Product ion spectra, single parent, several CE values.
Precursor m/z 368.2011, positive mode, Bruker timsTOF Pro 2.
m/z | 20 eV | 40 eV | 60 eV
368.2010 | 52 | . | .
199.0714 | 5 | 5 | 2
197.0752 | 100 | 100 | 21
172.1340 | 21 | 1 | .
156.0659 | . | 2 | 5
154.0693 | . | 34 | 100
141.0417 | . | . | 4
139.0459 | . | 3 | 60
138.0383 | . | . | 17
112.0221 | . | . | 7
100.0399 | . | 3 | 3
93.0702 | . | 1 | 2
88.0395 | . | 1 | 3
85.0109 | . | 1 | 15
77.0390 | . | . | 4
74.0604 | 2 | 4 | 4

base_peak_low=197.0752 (C9H13N2OS+); base_peak_high=154.0693 (C8H12NS+)
ADDUCT	[M+H]+
FRAGMENTS	197.0752 C9H13N2OS+, 172.1340 C9H18NO2+, 154.0693 C8H12NS+, 139.0459 C7H9NS+, 138.0383 C7H8NS+
FORMULA	C18H29N3O3S
SMILES	CC(C)c1nc(CCNC(=O)N2CCOC3(CCOCC3)CC2)cs1
